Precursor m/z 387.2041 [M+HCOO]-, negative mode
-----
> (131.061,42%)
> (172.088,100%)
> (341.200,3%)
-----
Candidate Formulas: C10H28FN8O2P (+0.6 ppm), C19H26N4O2 (+0.9 ppm), C18H31ClN2O2 (-4.4 ppm), C16H32F2O3S (+5.5 ppm); 33 CHNOPSFCl formulas within 10 ppm
Formula: C19H26N4O2
Precursor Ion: C20H27N4O4-
Groups: urea; benzene ring; pyrazole
Smiles: Cc1nn(-c2ccccc2)cc1NC(=O)NC1CC(C)(C)OC1(C)C
Instrument: Bruker timsTOF Pro 2
Collision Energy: 40 eV
Ccs: 204.3
